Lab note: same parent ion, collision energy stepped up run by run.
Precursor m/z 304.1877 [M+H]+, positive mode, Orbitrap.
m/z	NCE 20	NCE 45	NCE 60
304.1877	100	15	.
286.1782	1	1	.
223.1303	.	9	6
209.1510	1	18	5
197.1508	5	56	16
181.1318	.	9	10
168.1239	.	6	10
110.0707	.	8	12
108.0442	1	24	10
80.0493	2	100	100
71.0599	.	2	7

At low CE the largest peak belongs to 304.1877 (C14H22N7O+); by high CE, 80.0493 (C5H6N+) is largest.
FORMULA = C14H21N7O
SMILES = CN(C)c1nc(CNC(=O)Cn2cccc2)nc(N(C)C)n1
